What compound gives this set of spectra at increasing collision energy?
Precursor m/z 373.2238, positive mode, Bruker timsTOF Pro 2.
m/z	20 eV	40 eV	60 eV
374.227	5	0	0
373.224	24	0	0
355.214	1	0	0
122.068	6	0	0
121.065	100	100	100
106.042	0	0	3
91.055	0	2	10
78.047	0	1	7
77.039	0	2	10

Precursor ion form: [M+H]+
MS2 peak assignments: 121.065 C8H9O+; 77.039 C6H5+
Provide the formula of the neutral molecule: C20H28N4O3
Elucidated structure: COc1ccc(Cn2ccc(NC(=O)N3CC(C)(C)OC(C)(C)C3)n2)cc1
